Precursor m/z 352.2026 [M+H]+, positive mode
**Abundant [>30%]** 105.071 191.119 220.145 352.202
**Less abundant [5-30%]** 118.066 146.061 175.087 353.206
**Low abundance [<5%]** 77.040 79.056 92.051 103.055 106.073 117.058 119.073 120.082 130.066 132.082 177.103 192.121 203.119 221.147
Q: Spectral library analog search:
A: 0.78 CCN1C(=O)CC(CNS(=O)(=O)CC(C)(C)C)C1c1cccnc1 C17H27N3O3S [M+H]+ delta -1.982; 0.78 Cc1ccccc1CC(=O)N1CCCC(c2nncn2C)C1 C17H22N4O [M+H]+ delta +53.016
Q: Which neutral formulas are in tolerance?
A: C18H26FN3O3 (-1.4 ppm), C21H25N3O2 (+1.8 ppm), C18H29ClF3N (+3.6 ppm); 33 CHNOPSFCl formulas within 10 ppm
Q: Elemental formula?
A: C21H25N3O2
Q: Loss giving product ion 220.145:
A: C9H8O
Q: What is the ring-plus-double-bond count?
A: 11
Q: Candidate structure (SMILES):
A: CCN1C(=O)CC(CNC(=O)Cc2ccccc2C)C1c1cccnc1
Q: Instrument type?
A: Bruker timsTOF Pro 2
Q: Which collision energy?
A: 20/40/60 eV combined
Q: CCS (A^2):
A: 182.6
